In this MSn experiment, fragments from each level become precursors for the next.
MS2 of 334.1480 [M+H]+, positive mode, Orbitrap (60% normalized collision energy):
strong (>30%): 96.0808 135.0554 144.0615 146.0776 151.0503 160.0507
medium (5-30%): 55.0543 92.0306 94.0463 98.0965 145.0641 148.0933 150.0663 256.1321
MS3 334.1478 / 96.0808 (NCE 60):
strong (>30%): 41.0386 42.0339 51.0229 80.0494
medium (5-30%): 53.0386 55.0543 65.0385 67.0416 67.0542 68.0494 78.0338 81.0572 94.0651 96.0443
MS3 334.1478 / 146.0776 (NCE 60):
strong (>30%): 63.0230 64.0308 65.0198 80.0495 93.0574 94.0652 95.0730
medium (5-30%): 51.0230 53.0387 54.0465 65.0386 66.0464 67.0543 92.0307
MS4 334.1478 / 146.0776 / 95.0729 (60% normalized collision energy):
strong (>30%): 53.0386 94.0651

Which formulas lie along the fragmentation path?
C16H18F2N5O+, minus C10H8F2N4O gives C6H10N+
C16H18F2N5O+, minus C9H8N4O gives C7H10F2N+, minus CHF2 gives C6H9N+
1. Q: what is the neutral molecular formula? C16H17F2N5O
2. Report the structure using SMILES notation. FC(F)CN1CCC(c2nc(-c3ccn4cncc4c3)no2)CC1
